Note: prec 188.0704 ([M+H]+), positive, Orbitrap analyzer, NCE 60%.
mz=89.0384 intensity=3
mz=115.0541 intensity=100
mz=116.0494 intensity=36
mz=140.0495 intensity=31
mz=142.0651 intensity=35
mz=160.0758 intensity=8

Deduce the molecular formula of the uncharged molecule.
C11H9NO2
Parent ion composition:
C11H10NO2+
Ontology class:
Quinolines and derivatives
Resolved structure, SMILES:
c1ccc2c(C)cc(C(=O)O)nc2c1
